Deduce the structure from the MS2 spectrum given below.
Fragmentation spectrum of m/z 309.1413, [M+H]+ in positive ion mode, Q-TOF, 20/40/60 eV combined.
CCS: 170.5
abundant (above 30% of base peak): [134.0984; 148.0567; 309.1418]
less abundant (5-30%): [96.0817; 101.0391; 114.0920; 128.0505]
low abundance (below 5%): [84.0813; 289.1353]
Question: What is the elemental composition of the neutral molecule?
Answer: C16H18F2N2O2
Question: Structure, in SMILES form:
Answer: O=C(Cc1c[nH]c2cc(F)ccc12)N1CCCC(F)(CO)C1
